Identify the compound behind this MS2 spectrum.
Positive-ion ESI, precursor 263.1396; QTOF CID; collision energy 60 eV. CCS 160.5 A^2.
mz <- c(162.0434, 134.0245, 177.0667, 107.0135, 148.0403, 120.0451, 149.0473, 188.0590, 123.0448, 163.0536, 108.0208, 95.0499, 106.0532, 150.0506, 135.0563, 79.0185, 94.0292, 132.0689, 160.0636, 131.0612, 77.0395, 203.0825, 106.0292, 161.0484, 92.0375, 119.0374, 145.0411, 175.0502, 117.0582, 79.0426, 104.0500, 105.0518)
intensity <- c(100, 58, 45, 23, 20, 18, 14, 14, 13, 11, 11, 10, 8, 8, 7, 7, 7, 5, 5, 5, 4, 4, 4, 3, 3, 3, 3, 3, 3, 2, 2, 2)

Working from [M+H]+: M = 263.1396 - 1.0073 = 262.1323 Da.
For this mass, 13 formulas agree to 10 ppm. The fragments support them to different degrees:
C7H18N8OS -0.4 ppm, 73%
C14H18N2O3 +2.2 ppm, 95%
C9H19ClN6O +5.5 ppm, 73%
C8H19N6O2P +6.2 ppm, 59%
C7H15FN8O2 +8.1 ppm, 69%
Checked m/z 132.0689 again - fits C8H8N2+ under C14H18N2O3, nothing fits under C7H18N8OS.
In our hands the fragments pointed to C14H18N2O3: +2.2 ppm, RDBE 7.
So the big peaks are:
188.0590 C10H8N2O2+, loss of C4H11O
177.0667 C9H9N2O2+, loss of C5H10O
162.0434 C8H6N2O2+, loss of C6H13O
149.0473 C8H7NO2+, loss of C6H12NO
148.0403 C8H6NO2+, loss of C6H13NO
134.0245 C7H4NO2+, loss of C7H15NO
120.0451 C7H6NO+, loss of C7H13NO2
106.0532 C6H6N2+, loss of C8H13O3
95.0499 C6H7O+, loss of C8H12N2O2
Annotation: COc1ccc2oc(N3CCC(OC)CC3)nc2c1, C14H18N2O3
